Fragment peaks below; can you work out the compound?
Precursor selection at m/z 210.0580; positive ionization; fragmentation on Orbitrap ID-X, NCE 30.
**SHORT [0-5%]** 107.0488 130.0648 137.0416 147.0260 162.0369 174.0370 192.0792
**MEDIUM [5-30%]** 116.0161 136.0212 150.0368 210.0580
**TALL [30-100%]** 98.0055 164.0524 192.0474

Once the [M+H]+ adduct is accounted for, M = 210.0580 - 1.0073 = 209.0507 Da.
5 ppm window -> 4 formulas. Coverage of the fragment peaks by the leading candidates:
C10H11NO2S -1.6 ppm, 100%
C5H12ClN5S +2.5 ppm, 11%
C8H5F2N5 -2.8 ppm, 0%
Anyone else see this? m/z 192.0474 fits C10H10NOS+ from C10H11NO2S but nothing from C5H12ClN5S.
In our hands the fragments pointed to C10H11NO2S: -1.6 ppm, RDBE 6.
Candidate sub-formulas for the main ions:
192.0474 C10H10NOS+, loss of water (H2O)
174.0370 C10H8NS+, loss of two waters (H4O2)
164.0524 C9H10NS+, loss of formic acid (or H2O + CO) (CH2O2)
150.0368 C8H8NS+, loss of C2H4O2
137.0416 C8H9S+, loss of C2H3NO2
136.0212 C7H6NS+, loss of C3H6O2
98.0055 C4H4NS+, loss of C6H8O2
Fragment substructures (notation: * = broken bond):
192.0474 *C(=O)C1C2CCC1(c1cscn1)C2
164.0524 *C1C2CCC1(c1cscn1)C2
150.0368 *C1CCC(*)(c2cscn2)C1
Result: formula C10H11NO2S, SMILES c1scnc1C12CCC(C1)C2C(=O)O
